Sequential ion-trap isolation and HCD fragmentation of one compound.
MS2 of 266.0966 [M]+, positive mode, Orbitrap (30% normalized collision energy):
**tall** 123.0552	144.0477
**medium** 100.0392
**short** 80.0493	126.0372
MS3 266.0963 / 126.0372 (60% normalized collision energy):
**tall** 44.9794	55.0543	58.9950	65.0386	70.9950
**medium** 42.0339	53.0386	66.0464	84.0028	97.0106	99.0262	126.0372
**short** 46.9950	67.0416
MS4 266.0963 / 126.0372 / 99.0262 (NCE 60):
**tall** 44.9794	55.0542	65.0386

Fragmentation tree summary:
C12H16N3O2S+, minus C6H8N2O2 gives C6H8NS+, minus CHN gives C5H7S+
{"formula": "C12H16N3O2S+", "class": "Diazines / Pyrimidines and pyrimidine derivatives", "smiles": "Cc1ncc(C[n+]2csc(CCO)c2C)c(=O)[nH]1", "name": "Oxythiamine"}
